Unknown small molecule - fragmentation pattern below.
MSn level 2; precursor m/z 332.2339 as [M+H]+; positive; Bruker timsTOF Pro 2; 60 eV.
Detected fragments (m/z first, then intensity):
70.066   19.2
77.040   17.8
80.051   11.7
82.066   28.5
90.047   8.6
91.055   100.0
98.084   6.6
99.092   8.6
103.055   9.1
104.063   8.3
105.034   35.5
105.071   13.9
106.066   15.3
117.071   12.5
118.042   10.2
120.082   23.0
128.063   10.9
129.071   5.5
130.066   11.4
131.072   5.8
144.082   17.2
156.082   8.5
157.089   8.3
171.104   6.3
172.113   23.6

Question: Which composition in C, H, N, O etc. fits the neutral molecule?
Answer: C19H29N3O2
Question: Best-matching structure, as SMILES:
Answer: CC1CN(Cc2ccc(C(=O)N3CCCC(N)C3)cc2)CC(C)O1
Question: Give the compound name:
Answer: 1-{4-[(2,6-dimethylmorpholin-4-yl)methyl]benzoyl}piperidin-3-amine
